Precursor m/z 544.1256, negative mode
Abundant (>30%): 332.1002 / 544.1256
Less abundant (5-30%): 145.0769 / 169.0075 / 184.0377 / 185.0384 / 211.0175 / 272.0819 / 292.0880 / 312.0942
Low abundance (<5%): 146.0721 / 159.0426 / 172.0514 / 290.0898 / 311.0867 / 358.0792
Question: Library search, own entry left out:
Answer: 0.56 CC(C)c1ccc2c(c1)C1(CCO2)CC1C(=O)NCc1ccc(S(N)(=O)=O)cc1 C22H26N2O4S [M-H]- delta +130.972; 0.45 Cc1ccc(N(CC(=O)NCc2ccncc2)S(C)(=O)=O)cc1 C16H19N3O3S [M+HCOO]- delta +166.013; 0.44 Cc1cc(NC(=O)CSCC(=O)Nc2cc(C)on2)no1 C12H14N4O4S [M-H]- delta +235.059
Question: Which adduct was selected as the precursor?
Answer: [M-H]-
Question: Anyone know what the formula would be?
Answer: C25H22F3N5O4S
Question: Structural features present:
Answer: amide; sulfone; benzene ring; pyridine; pyrazole; trifluoromethyl
Question: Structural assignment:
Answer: Cc1c(-c2ccnn2C)cc(C(=O)NCc2ccc(S(C)(=O)=O)cn2)c(=O)n1-c1cccc(C(F)(F)F)c1
Question: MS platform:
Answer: Orbitrap ID-X
Question: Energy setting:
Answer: NCE 20/45/60 merged
